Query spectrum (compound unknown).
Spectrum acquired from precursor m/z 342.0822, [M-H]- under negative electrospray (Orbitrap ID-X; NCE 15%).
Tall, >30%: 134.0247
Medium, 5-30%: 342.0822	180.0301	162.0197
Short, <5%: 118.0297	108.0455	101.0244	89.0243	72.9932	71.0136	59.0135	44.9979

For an [M-H]- ion, the uncharged species has mass 342.0822 + 1.0073 = 343.0895 Da.
How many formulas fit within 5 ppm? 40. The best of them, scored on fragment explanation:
C15H18FNO5S +1.5 ppm, 100%
C14H17NO9 -2.5 ppm, 100%
C18H17NO4S +4.8 ppm, 100%
Candidate C14H17NO9 preferred (-2.5 ppm, RDBE 7); candidates such as C18H17NO4S achieve the same coverage only with more heteroatom kinds.
Major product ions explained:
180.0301 C8H6NO4-, loss of an anhydrohexose (C6H10O5)
162.0197 C8H4NO3-, loss of a hexose (C6H12O6)
134.0247 C7H4NO2-, loss of C7H12O7
What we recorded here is DIBOA beta-D-glucoside, with formula C14H17NO9 and SMILES O=C1C(OC2OC(CO)C(O)C(O)C2O)Oc2ccccc2N1O.
Is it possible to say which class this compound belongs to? Carbohydrates and carbohydrate conjugates
Source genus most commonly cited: Acanthus
